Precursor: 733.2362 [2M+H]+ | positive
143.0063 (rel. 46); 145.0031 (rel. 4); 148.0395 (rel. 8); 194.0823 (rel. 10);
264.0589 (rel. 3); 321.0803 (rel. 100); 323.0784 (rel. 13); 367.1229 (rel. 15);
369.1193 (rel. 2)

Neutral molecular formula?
C18H20ClFN2O3
Which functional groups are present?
ester, amide, benzene ring, aryl fluoride, aryl chloride
Deduced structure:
CCOC(=O)c1[nH]c(C)c(C(=O)N(C)Cc2c(F)cccc2Cl)c1C
Instrument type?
Bruker timsTOF Pro 2
Collision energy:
60 eV
Collision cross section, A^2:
260.5
